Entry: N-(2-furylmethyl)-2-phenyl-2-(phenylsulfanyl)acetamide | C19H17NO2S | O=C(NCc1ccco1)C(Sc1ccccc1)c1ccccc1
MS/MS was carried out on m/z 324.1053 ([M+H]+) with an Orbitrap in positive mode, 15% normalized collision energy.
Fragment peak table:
<peakList>
  <pt x="81.0332" i="999" annotation="C5H5O+"/>
  <pt x="146.0598" i="29" annotation="C9H8NO+"/>
  <pt x="157.0646" i="129"/>
  <pt x="185.0597" i="56"/>
  <pt x="186.0913" i="247" annotation="C12H12NO+"/>
  <pt x="199.0576" i="94" annotation="C13H11S+"/>
  <pt x="214.0865" i="167" annotation="C13H12NO2+"/>
  <pt x="228.0844" i="156" annotation="C14H14NS+"/>
  <pt x="256.0794" i="88" annotation="C15H14NOS+"/>
  <pt x="324.1056" i="46" annotation="C19H18NO2S+"/>
</peakList>
